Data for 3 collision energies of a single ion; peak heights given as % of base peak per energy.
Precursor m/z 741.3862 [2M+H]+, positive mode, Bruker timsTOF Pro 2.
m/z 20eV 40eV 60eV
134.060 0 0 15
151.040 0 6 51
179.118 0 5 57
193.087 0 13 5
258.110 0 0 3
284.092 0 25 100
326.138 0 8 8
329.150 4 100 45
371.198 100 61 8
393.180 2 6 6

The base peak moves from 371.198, C21H27N2O4+, at the lowest energy to 284.092, C16H14NO4+, at the highest.
FRAGMENTS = 371.198 C21H27N2O4+, 329.150 C18H21N2O4+, 284.092 C16H14NO4+, 193.087 C11H13O3+, 179.118 C10H15N2O+, 151.040 C8H7O3+, 134.060 C8H8NO+
FORMULA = C21H26N2O4
SMILES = C(=O)(Nc1cc(C(=O)NCC)ccc1C)c1ccc(OC)cc1OC(C)C
